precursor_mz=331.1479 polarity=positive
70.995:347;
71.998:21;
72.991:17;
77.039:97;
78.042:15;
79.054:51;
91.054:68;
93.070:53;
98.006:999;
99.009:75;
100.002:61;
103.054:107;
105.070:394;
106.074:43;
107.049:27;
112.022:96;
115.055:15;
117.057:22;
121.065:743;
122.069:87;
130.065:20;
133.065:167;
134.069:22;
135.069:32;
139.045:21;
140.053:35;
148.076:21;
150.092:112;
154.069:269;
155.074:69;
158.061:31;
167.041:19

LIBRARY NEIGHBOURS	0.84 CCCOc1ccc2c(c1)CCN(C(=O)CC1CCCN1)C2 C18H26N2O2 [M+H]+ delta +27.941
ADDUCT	[M+H]+
FORMULA	C18H22N2O2S
FRAGMENTS	154.069 C8H12NS+; 150.092 C9H12NO+; 133.065 C9H9O+; 121.065 C8H9O+; 105.070 C8H9+; 103.054 C8H7+; 98.006 C4H4NS+; 77.039 C6H5+
SMILES	C1CN(C(=O)Cc2csc(C(C)(C)C)n2)Cc2cc(O)ccc21
INSTRUMENT	Bruker timsTOF Pro 2
COLLISION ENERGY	60 eV
CCS	185.2
